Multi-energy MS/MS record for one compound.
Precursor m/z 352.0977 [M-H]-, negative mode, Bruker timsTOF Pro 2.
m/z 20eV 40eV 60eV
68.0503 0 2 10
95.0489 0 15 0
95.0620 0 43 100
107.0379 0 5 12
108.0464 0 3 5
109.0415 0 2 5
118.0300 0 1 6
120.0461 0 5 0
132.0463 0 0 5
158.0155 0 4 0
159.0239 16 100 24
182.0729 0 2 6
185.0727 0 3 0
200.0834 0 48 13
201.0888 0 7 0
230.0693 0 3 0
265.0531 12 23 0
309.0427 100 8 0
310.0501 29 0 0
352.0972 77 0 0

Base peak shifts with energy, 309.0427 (C12H11N3O5S-) first, then 95.0620 (C5H7N2-) at the top of the ramp.
1. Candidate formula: C15H19N3O5S
2. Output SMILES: Cc1cnn(C)c1S(=O)(=O)Nc1cccc(C(=O)O)c1OC(C)C
3. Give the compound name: 3-(1,4-dimethyl-1H-pyrazole-5-sulfonamido)-2-(propan-2-yloxy)benzoic acid
